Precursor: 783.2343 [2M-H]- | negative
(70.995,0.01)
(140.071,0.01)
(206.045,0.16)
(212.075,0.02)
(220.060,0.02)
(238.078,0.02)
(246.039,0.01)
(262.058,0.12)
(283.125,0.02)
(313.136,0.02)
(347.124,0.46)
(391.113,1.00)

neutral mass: 392.1206
formula: C19H21FN2O4S
fragments: 391.113 C19H20FN2O4S-; 347.124 C18H20FN2O2S-; 206.045 C11H9FNS-
rdbe: 10
smiles: Cc1nc(Cc2ccc(F)cc2)sc1C(=O)N(CC(=O)O)C1CCOCC1
instrument: Bruker timsTOF Pro 2
collision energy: 20/40/60 eV combined
ccs: 268.5
